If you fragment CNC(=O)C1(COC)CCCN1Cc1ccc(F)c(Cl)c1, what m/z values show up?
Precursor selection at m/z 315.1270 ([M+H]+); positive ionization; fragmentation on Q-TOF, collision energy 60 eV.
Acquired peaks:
peakList <- data.frame(MZ = c(107.030, 108.038, 116.991, 143.007),
  ab = c(12, 7, 5, 100),
  label = c("C7H4F+", "C7H5F+", NA, "C7H5ClF+"))
Ion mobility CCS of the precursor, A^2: 172.1
